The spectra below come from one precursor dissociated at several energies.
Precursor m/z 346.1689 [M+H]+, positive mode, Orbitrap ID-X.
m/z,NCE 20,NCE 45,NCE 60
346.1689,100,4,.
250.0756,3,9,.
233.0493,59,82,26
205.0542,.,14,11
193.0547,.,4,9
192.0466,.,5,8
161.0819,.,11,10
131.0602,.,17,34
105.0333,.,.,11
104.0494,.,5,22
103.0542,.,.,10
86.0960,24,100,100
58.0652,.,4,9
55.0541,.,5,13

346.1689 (C17H24N5OS+) is most intense at low collision energy but is overtaken by 86.0960 (C5H12N+) at high collision energy.
FRAGMENTS	233.0493 C10H9N4OS+; 205.0542 C9H9N4S+; 161.0819 C8H9N4+; 105.0333 C7H5O+; 104.0494 C7H6N+; 86.0960 C5H12N+; 55.0541 C4H7+
FORMULA	C17H23N5OS
SMILES	CC1CCCCC1NC(=O)CSc1nnc(-c2ccccc2)n1N
